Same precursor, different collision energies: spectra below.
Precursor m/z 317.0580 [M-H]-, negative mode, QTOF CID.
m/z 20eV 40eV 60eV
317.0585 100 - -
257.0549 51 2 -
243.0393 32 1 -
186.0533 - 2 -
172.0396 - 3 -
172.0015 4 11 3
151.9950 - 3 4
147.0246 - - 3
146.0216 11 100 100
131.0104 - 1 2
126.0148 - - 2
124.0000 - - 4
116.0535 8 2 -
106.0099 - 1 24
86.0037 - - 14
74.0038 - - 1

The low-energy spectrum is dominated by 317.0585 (C13H12F3N2O2S-), the high-energy spectrum by 146.0216 (C6H3F3N-).
What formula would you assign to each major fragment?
257.0549 C11H8F3N2O2-, 243.0393 C13H8FN2S-, 172.0015 C7HF3NO-, 146.0216 C6H3F3N-, 106.0099 C6HFN-
Formula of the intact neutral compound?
C13H13F3N2O2S
What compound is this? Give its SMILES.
CC1CN(C(=O)C(=O)Nc2cc(F)c(F)c(F)c2)CCS1
